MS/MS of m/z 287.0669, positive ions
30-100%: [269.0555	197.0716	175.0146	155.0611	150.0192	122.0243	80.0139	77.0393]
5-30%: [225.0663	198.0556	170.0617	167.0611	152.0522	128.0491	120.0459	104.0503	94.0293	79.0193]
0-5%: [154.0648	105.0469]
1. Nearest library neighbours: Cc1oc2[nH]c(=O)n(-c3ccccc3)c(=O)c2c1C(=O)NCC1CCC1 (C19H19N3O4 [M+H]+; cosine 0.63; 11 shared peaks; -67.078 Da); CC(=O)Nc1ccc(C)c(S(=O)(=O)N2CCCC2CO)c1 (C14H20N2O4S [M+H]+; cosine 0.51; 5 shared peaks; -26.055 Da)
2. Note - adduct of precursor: [M+H]+
3. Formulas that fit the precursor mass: C14H10N2O5 (+2.3 ppm), C11H14ClF3O3 (+4.4 ppm), C9H19ClN2O2S2 (+6.9 ppm), C10H16ClFO6 (-8.1 ppm), C11H14N2O5S (-9.5 ppm); 47 CHNOPSFCl formulas within 10 ppm
4. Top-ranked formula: C14H10N2O5
5. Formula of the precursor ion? C14H11N2O5+
6. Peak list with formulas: 269.0555 C14H9N2O4+; 175.0146 C8H3N2O3+; 77.0393 C6H5+
7. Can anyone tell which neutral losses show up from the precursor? H2O (water) to 269.0555
8. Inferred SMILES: Cc1oc2[nH]c(=O)n(-c3ccccc3)c(=O)c2c1C(=O)O
9. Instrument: Bruker timsTOF Pro 2
10. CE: 40 eV
11. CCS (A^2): 248.2
